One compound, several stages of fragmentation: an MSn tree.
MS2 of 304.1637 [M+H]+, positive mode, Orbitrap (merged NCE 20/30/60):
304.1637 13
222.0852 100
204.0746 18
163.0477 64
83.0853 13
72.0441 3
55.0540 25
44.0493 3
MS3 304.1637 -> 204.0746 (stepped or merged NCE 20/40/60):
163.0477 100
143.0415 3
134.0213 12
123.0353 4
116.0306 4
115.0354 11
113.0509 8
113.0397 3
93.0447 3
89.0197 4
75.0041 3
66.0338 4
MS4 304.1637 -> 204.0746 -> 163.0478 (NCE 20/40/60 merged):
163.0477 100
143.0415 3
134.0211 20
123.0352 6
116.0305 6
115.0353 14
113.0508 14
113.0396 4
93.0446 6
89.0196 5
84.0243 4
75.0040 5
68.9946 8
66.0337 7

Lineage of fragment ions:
C14H21F3N3O+ -(C6H12O)-> C8H9F3N3+ -(C2H3N)-> C6H6F3N2+
State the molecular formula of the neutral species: C14H20F3N3O. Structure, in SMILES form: Cc1cc(C(F)(F)F)nn1CC(=O)N(C)C1CCCCC1.
